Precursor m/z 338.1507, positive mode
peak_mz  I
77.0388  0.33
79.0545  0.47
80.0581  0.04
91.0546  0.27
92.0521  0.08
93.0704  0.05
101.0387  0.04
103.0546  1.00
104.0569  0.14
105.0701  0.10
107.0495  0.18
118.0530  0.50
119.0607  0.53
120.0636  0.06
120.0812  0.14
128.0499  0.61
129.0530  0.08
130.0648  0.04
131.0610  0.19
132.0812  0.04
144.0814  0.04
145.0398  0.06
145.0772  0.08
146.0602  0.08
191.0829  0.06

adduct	[M+H]+
candidate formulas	C14H22F3N3OS (-0.4 ppm), C13H25Cl2N5O (-0.6 ppm), C19H19N3O3 (+2.3 ppm), C14H20ClN7O (+4.9 ppm), C9H20ClF4N7 (+8.7 ppm); 49 CHNOPSFCl formulas within 10 ppm
formula	C19H19N3O3
fragments	128.0499 C9H6N+; 119.0607 C7H7N2+; 118.0530 C7H6N2+; 103.0546 C8H7+; 79.0545 C6H7+
smiles	O=C(CCn1cnc2ccccc21)NC(Cc1ccccc1)C(=O)O
instrument	Bruker timsTOF Pro 2
collision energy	60 eV
ccs	177.0
